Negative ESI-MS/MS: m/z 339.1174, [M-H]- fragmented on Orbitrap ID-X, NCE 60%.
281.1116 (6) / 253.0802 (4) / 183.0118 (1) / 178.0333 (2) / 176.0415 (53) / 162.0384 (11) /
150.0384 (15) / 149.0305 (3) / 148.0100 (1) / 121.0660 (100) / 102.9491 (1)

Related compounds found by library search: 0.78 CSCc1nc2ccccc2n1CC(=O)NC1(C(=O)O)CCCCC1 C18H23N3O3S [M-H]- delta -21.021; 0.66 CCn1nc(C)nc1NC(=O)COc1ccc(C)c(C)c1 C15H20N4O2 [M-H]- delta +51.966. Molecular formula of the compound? C19H20N2O2S. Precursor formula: C19H19N2O2S-. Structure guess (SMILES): Cc1cc(C)cc(OCC(=O)Nc2sc3c(c2C#N)CCCC3)c1. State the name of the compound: N-(3-cyano-4,5,6,7-tetrahydro-1-benzothiophen-2-yl)-2-(3,5-dimethylphenoxy)acetamide.
